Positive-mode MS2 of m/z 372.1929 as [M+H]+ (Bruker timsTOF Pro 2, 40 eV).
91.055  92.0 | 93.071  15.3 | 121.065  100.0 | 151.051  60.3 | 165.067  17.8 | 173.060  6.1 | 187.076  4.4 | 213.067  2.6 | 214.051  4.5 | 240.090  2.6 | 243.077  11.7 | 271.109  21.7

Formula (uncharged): C20H25N3O4. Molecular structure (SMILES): c1(COC2CCN(C(=O)c3cc4n(n3)CCCO4)CC2)ccccc1OC.
